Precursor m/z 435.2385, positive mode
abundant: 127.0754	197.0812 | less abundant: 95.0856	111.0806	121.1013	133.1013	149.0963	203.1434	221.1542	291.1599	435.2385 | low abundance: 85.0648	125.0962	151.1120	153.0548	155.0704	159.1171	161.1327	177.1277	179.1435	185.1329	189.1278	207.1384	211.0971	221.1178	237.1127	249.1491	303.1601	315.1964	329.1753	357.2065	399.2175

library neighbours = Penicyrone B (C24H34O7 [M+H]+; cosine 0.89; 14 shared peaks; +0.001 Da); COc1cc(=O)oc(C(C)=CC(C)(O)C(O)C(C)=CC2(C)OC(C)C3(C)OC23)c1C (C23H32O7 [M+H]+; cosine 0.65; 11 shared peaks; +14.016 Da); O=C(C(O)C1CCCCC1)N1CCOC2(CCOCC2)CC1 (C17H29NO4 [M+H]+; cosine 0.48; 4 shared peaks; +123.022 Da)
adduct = [M+H]+
candidate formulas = C22H34ClF3N2O (+0.1 ppm), C24H38Cl2F2 (-1.5 ppm), C24H34O7 (+1.8 ppm); 53 CHNOPSFCl formulas within 5 ppm
formula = C24H34O7
np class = Polyketides; Linear polyketides
groups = alcohol; methoxy; epoxide
smiles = COc1c(C)c(C(C)(O)C(O)C(C)=CC(C)=CC2(C)OC(C)C3(C)OC23)oc(=O)c1C
name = Verrucosidinol
reported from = Penicillium aurantiogriseum
instrument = Orbitrap ID-X
collision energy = NCE 15
